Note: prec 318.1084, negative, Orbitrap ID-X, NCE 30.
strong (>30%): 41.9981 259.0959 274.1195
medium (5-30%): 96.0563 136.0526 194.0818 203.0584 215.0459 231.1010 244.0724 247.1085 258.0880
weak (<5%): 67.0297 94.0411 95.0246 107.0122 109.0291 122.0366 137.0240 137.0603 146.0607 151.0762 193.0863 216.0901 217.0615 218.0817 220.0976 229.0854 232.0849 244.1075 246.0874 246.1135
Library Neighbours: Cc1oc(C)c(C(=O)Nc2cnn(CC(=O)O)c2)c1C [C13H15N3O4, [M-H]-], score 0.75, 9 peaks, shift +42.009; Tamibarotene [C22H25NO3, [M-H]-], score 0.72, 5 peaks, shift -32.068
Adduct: [M-H]-
Candidate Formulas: C10H17F4N3O4 (+0.5 ppm), C16H18FN3OS (+0.7 ppm), C8H22FN5O3S2 (+2.7 ppm), C15H17N3O5 (-3.6 ppm), C10H21Cl2F2N5 (+4.6 ppm); 22 CHNOPSFCl formulas within 5 ppm
Formula: C15H17N3O5
Groups: carboxylic acid; amide; methoxy; benzene ring; pyrazole
Name: 2-[4-(3,5-dimethoxy-4-methylbenzamido)-1H-pyrazol-1-yl]acetic acid
Smiles: n1cc(NC(=O)c2cc(OC)c(C)c(OC)c2)cn1CC(=O)O
